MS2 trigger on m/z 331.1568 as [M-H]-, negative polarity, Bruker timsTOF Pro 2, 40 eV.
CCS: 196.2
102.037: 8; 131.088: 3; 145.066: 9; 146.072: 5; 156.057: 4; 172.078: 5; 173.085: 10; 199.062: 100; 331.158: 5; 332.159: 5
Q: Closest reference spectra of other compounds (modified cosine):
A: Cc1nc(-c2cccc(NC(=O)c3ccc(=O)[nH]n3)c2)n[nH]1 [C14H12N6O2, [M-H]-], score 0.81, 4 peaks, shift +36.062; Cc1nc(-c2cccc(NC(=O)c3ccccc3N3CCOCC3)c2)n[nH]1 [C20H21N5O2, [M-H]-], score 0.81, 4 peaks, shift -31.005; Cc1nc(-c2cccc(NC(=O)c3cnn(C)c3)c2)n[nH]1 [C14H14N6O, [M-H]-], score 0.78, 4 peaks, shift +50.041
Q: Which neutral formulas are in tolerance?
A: C20H20N4O (+1.1 ppm), C16H25FO6 (+1.7 ppm), C9H23ClF2N8O (-3.2 ppm); 43 CHNOPSFCl formulas within 10 ppm
Q: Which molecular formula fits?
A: C20H20N4O
Q: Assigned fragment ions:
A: 173.085 C9H9N4-, 145.066 C10H9O-, 102.037 C7H4N-
Q: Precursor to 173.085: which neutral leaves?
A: C11H10O
Q: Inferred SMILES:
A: Cc1nc(-c2cccc(NC(=O)C3(c4ccccc4C)CC3)c2)n[nH]1
